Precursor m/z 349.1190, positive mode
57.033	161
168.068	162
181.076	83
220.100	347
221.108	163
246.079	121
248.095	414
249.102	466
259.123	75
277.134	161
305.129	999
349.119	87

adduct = [M+H]+
candidate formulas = C13H16N8O2S (+0.1 ppm), C13H22ClN4O3P (-0.2 ppm), C20H16N2O4 (+2.1 ppm), C10H22F2N4O3S2 (+4.6 ppm); 45 CHNOPSFCl formulas within 5 ppm
formula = C20H16N2O4
fragments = 305.129 C19H17N2O2+; 277.134 C18H17N2O+; 249.102 C16H13N2O+; 248.095 C16H12N2O+; 246.079 C16H10N2O+; 221.108 C15H13N2+; 220.100 C15H12N2+; 57.033 C3H5O+
neutral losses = CO2 (carbon dioxide) to 305.129
class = Camptothecins
np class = Alkaloids / Tryptophan alkaloids / Pyrroloquinoline alkaloids
smiles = CCC1(O)C(=O)OCc2c1cc1n(c2=O)Cc2cc3ccccc3nc2-1
name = camptothecin
instrument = Orbitrap ID-X
collision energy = NCE 45
